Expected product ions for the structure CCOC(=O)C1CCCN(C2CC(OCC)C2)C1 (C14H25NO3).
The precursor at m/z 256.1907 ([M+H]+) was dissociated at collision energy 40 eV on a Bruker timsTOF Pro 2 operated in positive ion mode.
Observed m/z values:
210.150 21
182.118 100
164.107 4
136.113 68
134.097 19
122.098 14
120.082 4
112.076 6
110.097 17
110.061 9
108.081 13
101.060 4
99.081 15
96.081 10
94.065 9
84.082 15
82.066 18
80.051 4
79.055 5
71.050 31
Ion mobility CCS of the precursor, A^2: 161.1
